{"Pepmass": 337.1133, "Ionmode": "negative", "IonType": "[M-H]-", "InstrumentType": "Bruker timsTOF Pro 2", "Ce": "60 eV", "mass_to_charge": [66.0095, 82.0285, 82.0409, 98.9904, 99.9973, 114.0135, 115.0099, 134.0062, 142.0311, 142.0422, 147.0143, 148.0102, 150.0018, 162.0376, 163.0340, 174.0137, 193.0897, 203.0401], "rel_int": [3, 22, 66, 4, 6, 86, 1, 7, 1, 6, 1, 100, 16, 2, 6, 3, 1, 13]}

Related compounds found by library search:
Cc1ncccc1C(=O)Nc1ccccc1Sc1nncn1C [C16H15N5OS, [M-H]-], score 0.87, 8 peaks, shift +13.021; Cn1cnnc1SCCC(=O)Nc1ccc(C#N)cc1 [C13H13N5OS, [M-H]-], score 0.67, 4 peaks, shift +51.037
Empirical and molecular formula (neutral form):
C18H18N4OS
What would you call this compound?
3,5-dimethyl-N-{2-[(4-methyl-4H-1,2,4-triazol-3-yl)sulfanyl]phenyl}benzamide
Structure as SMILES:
Cc1cc(C)cc(C(=O)Nc2ccccc2Sc2nncn2C)c1
